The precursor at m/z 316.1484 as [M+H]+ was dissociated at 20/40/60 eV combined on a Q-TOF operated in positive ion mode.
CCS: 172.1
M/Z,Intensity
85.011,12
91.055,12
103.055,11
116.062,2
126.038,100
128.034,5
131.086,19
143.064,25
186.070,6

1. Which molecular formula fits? C17H21N3OS
2. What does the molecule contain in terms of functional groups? urea; benzene ring; thiazole
3. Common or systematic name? 1-[1-(2-methyl-1,3-thiazol-4-yl)ethyl]-3-(1-phenylcyclobutyl)urea
4. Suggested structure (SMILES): Cc1nc(C(C)NC(=O)NC2(c3ccccc3)CCC2)cs1
